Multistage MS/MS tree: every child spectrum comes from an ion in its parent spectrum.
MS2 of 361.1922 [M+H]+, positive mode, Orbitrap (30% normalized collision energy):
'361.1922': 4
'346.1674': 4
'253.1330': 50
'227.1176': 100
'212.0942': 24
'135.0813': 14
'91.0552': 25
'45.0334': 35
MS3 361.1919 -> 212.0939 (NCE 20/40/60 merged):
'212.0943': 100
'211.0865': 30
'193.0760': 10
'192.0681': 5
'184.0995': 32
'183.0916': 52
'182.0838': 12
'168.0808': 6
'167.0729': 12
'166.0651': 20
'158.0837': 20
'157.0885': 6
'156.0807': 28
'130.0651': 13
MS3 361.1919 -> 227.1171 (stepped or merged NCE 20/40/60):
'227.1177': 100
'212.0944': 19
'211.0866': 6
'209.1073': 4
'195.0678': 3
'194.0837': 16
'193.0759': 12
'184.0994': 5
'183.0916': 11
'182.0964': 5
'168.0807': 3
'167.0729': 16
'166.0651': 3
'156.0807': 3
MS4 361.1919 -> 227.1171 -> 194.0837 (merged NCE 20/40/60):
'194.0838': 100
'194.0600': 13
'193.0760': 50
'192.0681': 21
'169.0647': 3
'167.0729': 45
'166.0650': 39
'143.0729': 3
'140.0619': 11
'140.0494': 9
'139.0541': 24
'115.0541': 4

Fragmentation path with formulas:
C20H26FN2O3+ -(C7H14FO2)-> C13H12N2O+
C20H26FN2O3+ -(C6H11FO2)-> C14H15N2O+ -(CH5O)-> C13H10N2+
{"formula": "C20H25FN2O3", "smiles": "CNc1ccc(C=Cc2ccc(OCCOCCOCCF)nc2)cc1", "name": "Flobetapir"}
